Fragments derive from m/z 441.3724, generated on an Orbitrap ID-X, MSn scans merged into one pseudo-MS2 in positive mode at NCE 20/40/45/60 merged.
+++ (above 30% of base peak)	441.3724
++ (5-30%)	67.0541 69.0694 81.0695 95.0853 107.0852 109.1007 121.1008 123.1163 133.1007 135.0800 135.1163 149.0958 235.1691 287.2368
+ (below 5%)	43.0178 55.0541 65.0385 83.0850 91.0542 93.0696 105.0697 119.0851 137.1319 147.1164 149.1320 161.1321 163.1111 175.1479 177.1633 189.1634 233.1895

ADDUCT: [M+H]+
FORMULA: C30H48O2
FRAGMENTS: 149.0958 C10H13O+; 121.1008 C9H13+; 109.1007 C8H13+; 107.0852 C8H11+; 95.0853 C7H11+
CLASS: Prenol lipids
NP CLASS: Terpenoids; Triterpenoids; Ursane and Taraxastane triterpenoids
NAME: neoilexonol
SMILES: CC1CCC2(C)CCC3(C)C(=CC(=O)C4C5(C)CCC(O)C(C)(C)C5CCC43C)C2C1C
REPORTED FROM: Ilex goshiensis, Ilex buergeri
